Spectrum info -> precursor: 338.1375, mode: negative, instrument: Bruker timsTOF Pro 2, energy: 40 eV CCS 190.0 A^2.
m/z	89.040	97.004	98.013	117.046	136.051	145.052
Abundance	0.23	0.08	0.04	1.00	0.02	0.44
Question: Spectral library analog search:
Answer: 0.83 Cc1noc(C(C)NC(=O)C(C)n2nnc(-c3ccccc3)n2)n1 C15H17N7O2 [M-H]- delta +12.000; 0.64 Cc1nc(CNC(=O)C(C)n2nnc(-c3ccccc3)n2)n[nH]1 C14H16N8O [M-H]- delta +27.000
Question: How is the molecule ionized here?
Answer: [M-H]-
Question: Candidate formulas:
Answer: C16H17N7O2 (+1.2 ppm), C15H30ClNOS2 (-2.8 ppm), C21H19F2NO (+3.9 ppm), C15H22ClN5O2 (-4.2 ppm), C11H23FN5O4P (-7.1 ppm); 48 CHNOPSFCl formulas within 10 ppm
Question: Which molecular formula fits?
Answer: C16H17N7O2
Question: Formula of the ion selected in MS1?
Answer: C16H16N7O2-
Question: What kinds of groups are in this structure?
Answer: amide, benzene ring
Question: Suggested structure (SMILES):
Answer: CC(C(=O)NCc1nc(C2CC2)no1)n1nnc(-c2ccccc2)n1
